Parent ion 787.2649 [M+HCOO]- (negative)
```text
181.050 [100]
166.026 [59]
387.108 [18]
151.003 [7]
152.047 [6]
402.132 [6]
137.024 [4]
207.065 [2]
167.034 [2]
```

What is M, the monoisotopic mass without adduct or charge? 742.2684
Formula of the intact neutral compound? C34H46O18
Fragment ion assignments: 181.050 C9H9O4-, 152.047 C8H8O3-
Class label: Lignans, neolignans and related compounds > Lignan glycosides
NPClassifier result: Shikimates and Phenylpropanoids / Lignans / Furofuranoid lignans
So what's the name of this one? Liriodendrin
Annotated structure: COc1cc(C2OCC3C(c4cc(OC)c(OC5OC(CO)C(O)C(O)C5O)c(OC)c4)OCC23)cc(OC)c1OC1OC(CO)C(O)C(O)C1O
What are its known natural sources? Eleutherococcus senticosus, Viscum album, Kalopanax septemlobus, Sargentodoxa cuneata and others
Which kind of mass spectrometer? Orbitrap ID-X
CE: NCE 60
